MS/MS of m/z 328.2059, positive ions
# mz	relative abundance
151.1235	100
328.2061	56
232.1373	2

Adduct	[M+H]+
Formula	C16H29N3O2S
Fragments	151.1235 C9H15N2+
Smiles	Cc1cc(C)n(CC(C)CNC2CCCCC2S(C)(=O)=O)n1
Name	N-[3-(3,5-dimethyl-1H-pyrazol-1-yl)-2-methylpropyl]-2-methanesulfonylcyclohexan-1-amine
Instrument	Bruker timsTOF Pro 2
Collision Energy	20 eV
Ccs	173.6
